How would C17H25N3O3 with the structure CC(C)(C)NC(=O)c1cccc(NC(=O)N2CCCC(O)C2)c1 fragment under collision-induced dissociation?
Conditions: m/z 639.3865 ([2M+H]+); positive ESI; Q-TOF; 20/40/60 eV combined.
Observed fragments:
s (>30%)	320.1976 [C17H26N3O3+] 264.1347 [C13H18N3O3+]
m (5-30%)	247.1082 [C13H15N2O3+] 102.0918 [C5H12NO+] 84.0812 [C5H10N+]
w (<5%)	639.3877 246.1245 [C13H16N3O2+]
